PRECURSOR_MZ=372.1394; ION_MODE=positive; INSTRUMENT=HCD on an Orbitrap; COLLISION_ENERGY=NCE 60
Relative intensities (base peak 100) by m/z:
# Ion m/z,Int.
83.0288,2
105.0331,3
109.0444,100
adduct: [M+H]+
neutral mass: 371.1322
formula: C24H18FNO2
precursor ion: C24H19FNO2+
diagnostic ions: 109.0444 = fluorobenzyl; 105.0331 = benzoyl
groups: ketone, benzene ring, pyridine, aryl fluoride
smiles: Cc1ccc2c(c1)c(=O)c(C(=O)c1ccccc1)cn2Cc1ccccc1F
